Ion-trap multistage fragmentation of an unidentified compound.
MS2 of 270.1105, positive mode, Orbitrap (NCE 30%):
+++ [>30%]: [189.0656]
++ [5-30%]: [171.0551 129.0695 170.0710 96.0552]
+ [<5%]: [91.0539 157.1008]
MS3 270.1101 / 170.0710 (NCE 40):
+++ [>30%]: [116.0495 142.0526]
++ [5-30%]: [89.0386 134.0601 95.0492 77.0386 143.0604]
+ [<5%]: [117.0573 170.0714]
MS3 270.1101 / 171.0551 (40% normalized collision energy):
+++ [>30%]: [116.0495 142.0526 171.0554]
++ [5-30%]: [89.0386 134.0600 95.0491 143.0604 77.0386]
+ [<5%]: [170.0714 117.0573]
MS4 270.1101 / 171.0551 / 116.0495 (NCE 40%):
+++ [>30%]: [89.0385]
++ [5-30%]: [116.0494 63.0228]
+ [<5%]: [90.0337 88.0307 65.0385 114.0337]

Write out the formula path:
C12H12N7O+, minus C2H4N4O gives C10H8N3+
C12H12N7O+, minus C2H5N5 gives C10H7N2O+, minus C2HNO gives C8H6N+
Ionized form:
[M+H]+
What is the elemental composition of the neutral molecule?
C12H11N7O
Deduced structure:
O=C(NCc1nn[nH]n1)c1ccn(-c2ccccc2)n1
